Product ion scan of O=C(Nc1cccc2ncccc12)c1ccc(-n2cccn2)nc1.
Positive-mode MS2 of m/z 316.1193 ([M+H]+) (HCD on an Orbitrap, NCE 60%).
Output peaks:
strong (>30%): 144.0679 [C9H8N2+] 146.0596 172.0502 [C9H6N3O+]
medium (5-30%): 69.0443 [C3H5N2+] 117.0443 135.0549 144.0552 [C8H6N3+] 171.0551 [C10H7N2O+]
weak (<5%): 117.0568 118.0647 145.0756 [C9H9N2+] 162.0658 178.0775 316.1193 [C18H14N5O+]
